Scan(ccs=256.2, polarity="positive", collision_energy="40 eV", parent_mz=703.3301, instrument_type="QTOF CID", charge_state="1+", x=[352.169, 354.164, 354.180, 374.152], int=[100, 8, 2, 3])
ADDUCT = [2M+H]+
NEUTRAL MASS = 351.1617
FORMULA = C17H25N3O3S
SMILES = CS(=O)(=O)N1CC(CNC(=O)NCC2CCCc3ccccc32)C1
